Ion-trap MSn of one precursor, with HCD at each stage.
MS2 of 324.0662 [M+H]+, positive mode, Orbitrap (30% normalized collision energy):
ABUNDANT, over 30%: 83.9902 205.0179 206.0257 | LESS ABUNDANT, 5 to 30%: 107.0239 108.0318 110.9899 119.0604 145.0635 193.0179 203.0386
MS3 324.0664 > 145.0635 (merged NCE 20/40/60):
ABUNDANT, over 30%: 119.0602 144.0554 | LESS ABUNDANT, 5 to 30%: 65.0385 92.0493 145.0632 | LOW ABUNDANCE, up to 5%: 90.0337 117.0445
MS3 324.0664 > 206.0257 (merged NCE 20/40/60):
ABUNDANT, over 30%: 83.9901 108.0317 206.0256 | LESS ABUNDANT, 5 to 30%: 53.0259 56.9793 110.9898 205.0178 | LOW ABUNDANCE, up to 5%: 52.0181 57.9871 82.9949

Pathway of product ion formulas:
C14H10N7OS+ -(C6H4N3)-> C8H6N4OS+
Which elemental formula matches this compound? C14H9N7OS. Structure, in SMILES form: c1coc(-c2nn3c(Cn4nnc5ccccc54)nnc3s2)c1.
